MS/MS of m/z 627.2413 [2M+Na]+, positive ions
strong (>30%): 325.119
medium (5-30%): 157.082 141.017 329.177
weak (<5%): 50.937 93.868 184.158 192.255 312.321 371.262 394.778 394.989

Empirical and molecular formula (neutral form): C16H18N2O4
Resolved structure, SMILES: Cc1noc(C)c1C(=O)N(CCc1ccccc1)CC(=O)O
Instrument: Bruker timsTOF Pro 2
Which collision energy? 20/40/60 eV combined
Collision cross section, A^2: 236.4
